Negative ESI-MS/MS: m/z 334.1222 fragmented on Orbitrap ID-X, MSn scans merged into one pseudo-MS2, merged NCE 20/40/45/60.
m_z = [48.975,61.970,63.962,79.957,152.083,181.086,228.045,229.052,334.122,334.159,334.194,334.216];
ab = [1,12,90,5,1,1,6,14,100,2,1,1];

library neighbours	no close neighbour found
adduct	[M-H]-
formula	C16H21N3O3S
fragments	229.052 C8H11N3O3S-, 228.045 C8H10N3O3S-, 79.957 O3S-, 63.962 O2S-, 61.970 NOS-
groups	sulfonamide, benzene ring, pyrazole
smiles	Cc1cccc(CS(=O)(=O)Nc2cnn(C3CCOCC3)c2)c1
